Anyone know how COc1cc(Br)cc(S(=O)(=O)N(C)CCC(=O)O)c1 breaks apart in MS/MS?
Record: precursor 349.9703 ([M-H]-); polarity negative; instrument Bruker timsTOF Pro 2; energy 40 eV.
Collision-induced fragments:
* 78.919 : 1.00 "Br-"
* 186.939 : 0.05
* 213.989 : 0.05
* 277.951 : 0.63 "C8H9BrNO3S-"
